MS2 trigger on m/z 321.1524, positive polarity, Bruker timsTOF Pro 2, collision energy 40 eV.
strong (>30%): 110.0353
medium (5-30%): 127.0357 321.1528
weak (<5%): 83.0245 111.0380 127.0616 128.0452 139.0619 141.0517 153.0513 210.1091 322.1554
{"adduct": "[M+H]+", "formula": "C16H18F2N4O", "smiles": "Cn1cnc(C(=O)N2CCC(Cc3cc(F)ccc3F)CC2)n1"}
